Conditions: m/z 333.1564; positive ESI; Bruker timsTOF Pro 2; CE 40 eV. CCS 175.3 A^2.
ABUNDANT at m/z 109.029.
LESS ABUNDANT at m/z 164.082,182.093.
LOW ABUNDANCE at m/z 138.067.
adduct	[M+H]+
neutral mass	332.1485
precursor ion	C16H21N4O4+
fragments	182.093 C8H12N3O2+, 164.082 C8H10N3O+, 138.067 C6H8N3O+, 109.029 C6H5O2+
formula	C16H20N4O4
rdbe	9
groups	amide, aniline nitrogen, morpholine, furan
name	1-methyl-3-({[4-(2-methylfuran-3-carbonyl)morpholin-2-yl]methyl}amino)-1,2-dihydropyrazin-2-one
smiles	Cc1occc1C(=O)N1CCOC(CNc2nccn(C)c2=O)C1
